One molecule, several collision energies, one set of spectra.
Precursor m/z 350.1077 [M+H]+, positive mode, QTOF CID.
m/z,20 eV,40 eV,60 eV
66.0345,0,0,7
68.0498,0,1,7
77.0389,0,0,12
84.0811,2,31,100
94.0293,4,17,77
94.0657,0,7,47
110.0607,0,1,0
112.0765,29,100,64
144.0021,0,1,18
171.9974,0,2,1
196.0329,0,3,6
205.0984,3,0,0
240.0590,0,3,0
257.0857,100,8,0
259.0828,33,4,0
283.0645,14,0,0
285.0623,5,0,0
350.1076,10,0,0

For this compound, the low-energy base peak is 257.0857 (C12H15ClFN2O+) and the high-energy base peak is 84.0811 (C5H10N+).
{"formula": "C17H17ClFN3O2", "smiles": "O=C(Nc1ccc(F)c(Cl)c1)C1CCN(C(=O)c2ccc[nH]2)CC1"}
